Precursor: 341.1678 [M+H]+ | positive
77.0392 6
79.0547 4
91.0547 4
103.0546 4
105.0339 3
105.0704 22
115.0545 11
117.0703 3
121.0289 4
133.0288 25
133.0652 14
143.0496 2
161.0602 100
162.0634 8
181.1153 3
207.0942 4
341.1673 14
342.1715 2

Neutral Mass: 340.1598
Formula: C17H22F2N2O3
Fragments: 161.0602 C10H9O2+, 133.0652 C9H9O+, 133.0288 C8H5O2+, 115.0545 C9H7+, 105.0704 C8H9+
Smiles: C=CCOc1ccccc1C(=O)N1CCN(CC(F)(F)CO)CC1
Name: 2,2-difluoro-3-{4-[2-(prop-2-en-1-yloxy)benzoyl]piperazin-1-yl}propan-1-ol
Instrument: Bruker timsTOF Pro 2
Collision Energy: 20/40/60 eV combined
Ccs: 178.4
